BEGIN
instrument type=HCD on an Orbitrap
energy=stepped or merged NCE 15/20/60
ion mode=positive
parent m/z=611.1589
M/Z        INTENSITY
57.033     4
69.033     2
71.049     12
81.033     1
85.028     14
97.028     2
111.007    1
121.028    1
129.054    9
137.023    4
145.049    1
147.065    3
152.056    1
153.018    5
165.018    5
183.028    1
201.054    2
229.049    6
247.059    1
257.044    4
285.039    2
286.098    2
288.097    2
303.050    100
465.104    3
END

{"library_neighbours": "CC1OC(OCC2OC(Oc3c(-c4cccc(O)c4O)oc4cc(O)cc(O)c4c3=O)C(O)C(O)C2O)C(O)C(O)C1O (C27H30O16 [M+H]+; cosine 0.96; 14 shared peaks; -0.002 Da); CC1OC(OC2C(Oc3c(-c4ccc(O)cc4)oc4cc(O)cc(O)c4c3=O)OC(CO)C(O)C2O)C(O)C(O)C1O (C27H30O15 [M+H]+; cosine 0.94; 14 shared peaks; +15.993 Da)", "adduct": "[M+H]+", "formula": "C27H30O16", "precursor_ion": "C27H31O16+", "fragments": "303.050 C15H11O7+; 165.018 C8H5O4+; 129.054 C6H9O3+; 85.028 C4H5O2+; 71.049 C4H7O+", "np_class": "Shikimates and Phenylpropanoids; Flavonoids", "smiles": "CC1OC(OCC2OC(Oc3c(-c4ccc(O)c(O)c4)oc4cc(O)cc(O)c4c3=O)C(O)C(O)C2O)C(O)C(O)C1O", "name": "RUTIN"}
